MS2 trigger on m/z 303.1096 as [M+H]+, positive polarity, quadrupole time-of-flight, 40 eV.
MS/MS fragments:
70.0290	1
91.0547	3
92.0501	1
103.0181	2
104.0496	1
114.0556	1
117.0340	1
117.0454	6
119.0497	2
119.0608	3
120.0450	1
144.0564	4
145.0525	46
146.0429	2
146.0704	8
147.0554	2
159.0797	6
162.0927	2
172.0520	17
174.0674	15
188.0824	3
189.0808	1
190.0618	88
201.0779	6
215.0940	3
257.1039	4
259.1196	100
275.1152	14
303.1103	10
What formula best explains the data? C14H14N4O4
Compound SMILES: O=C(O)C1COCCN1C(=O)c1ccc(-n2cncn2)cc1
